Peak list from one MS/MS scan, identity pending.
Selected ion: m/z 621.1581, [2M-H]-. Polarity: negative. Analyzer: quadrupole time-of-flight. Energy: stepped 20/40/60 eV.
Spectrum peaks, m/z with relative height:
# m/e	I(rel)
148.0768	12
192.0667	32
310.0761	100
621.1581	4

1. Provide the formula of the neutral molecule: C14H17NO5S
2. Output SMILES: c1(C(=O)O)ccc(CCC(=O)NC2CCS(=O)(=O)C2)cc1
